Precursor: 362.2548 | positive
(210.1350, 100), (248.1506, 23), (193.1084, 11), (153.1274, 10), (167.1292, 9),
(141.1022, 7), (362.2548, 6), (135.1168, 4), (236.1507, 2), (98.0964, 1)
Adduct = [M+H]+
Formula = C19H31N5O2
Precursor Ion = C19H32N5O2+
Fragments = 248.1506 C12H18N5O+, 210.1350 C9H16N5O+, 193.1084 C9H13N4O+, 167.1292 C8H15N4+, 153.1274 C10H17O+, 141.1022 C7H13N2O+, 135.1168 C10H15+
Rdbe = 7
Name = N-{1-oxaspiro[5.5]undecan-4-yl}-3-[(1H-1,2,3-triazol-1-yl)methyl]piperidine-1-carboxamide
Smiles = O=C(NC1CCOC2(CCCCC2)C1)N1CCCC(Cn2ccnn2)C1
Instrument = Orbitrap ID-X
Collision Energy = NCE 20
